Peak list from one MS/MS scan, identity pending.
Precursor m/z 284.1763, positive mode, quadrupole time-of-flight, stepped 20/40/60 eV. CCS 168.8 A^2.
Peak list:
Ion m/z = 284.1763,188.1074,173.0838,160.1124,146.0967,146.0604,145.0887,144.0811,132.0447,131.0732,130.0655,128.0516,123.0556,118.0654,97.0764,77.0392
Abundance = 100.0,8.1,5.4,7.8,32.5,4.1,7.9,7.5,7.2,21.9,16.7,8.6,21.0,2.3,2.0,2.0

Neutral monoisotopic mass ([M+H]+): 284.1763 - 1.0073 = 283.1690 Da
15 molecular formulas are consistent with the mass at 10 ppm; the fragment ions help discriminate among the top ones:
C17H21N3O +2.0 ppm, 93%
C14H22FN3O2 -2.1 ppm, 62%
C7H19F2N9O +3.4 ppm, 76%
C7H22FN9S -4.5 ppm, 64%
C10H18FN9 +7.4 ppm, 64%
C17H21N3O (+2.0 ppm, RDBE 9) gives the best fit to the product ions.
Top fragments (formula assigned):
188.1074 C12H14NO+, loss of C5H8N2
160.1124 C11H14N+, loss of C6H8N2O
146.0967 C10H12N+, loss of C7H10N2O
145.0887 C10H11N+, loss of C7H11N2O
144.0811 C10H10N+, loss of C7H12N2O
131.0732 C9H9N+, loss of C8H13N2O
130.0655 C9H8N+, loss of C8H14N2O
128.0516 C9H6N+, loss of C8H16N2O
123.0556 C6H7N2O+, loss of C11H15N
Which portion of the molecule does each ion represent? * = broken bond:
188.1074 *C(=O)N1c2ccccc2C(C)(C)C1C
160.1124 *N1c2ccccc2C(C)(C)C1C
123.0556 *C(=O)c1c(C)cnn1C
Answer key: 1-(1,4-dimethyl-1H-pyrazole-5-carbonyl)-2,3,3-trimethyl-2,3-dihydro-1H-indole (C17H21N3O); SMILES Cc1cnn(C)c1C(=O)N1c2ccccc2C(C)(C)C1C
